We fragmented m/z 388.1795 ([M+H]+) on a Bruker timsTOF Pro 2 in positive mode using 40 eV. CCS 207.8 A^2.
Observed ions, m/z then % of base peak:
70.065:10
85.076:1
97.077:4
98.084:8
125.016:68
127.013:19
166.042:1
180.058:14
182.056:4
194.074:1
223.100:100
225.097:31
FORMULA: C21H26ClN3O2
SMILES: COc1ccccc1NC(=O)CCN1CCN(Cc2ccc(Cl)cc2)CC1
